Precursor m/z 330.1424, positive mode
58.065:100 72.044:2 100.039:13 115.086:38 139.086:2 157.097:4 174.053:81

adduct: [M+H]+
candidate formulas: C15H18F3N3O2 (0.0 ppm), C10H24N3O7P (-0.2 ppm), C10H16FN9O3 (-2.7 ppm), C11H25FN3O3PS (+3.9 ppm); 27 CHNOPSFCl formulas within 5 ppm
formula: C15H18F3N3O2
fragments: 174.053 C8H7F3N+, 157.097 C7H13N2O2+, 115.086 C5H11N2O+, 100.039 C4H6NO2+, 58.065 C3H8N+
groups: amide; primary amine; benzene ring; aryl fluoride
smiles: NC(CC(=O)NCC(=O)NC1CC1)Cc1cc(F)c(F)cc1F
instrument: Orbitrap ID-X
collision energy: 30% (normalized)
